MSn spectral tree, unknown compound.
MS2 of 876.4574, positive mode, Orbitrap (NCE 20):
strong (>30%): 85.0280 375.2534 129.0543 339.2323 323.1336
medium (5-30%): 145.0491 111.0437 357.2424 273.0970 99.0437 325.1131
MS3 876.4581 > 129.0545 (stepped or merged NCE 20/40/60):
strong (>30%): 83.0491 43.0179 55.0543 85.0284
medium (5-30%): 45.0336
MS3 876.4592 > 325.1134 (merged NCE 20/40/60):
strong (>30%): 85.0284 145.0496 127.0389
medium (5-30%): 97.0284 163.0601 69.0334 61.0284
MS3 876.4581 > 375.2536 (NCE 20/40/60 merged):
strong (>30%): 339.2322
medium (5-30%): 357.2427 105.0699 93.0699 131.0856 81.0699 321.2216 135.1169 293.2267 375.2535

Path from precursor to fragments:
C42H70NO18+ -(C36H61NO15)-> C6H9O3+
C42H70NO18+ -(C30H49NO8)-> C12H21O10+
C42H70NO18+ -(C19H35NO14)-> C23H35O4+
- Selected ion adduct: [M+NH4]+
- Provide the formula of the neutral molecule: C42H66O18
- Name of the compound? Thevetin B
- Which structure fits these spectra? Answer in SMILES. COC1C(O)C(OC2CCC3(C)C(CCC4C3CCC3(C)C(C5=CC(=O)OC5)CCC43O)C2)OC(C)C1OC1OC(COC2OC(CO)C(O)C(O)C2O)C(O)C(O)C1O
- Typical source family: Apocynaceae
